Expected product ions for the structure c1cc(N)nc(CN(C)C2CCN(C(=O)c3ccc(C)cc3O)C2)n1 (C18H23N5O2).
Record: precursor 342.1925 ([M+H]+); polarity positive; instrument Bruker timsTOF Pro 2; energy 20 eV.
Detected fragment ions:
- strong: 208.1567 [C10H18N5+] 342.1941 [C18H24N5O2+]
- medium: 204.1031 [C12H14NO2+] 139.0989 [C6H11N4+]
- weak: 135.0445 [C8H7O2+]
CCS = 178.4
